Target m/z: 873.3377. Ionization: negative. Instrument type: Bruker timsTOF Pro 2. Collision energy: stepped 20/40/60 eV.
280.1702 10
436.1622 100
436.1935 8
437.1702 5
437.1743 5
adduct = [2M-H]-
formula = C21H28ClN3O5
smiles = CC(C)C(NC(=O)c1ccccc1Cl)C(=O)NC1CCN(C(C(=O)O)C(C)C)C1=O
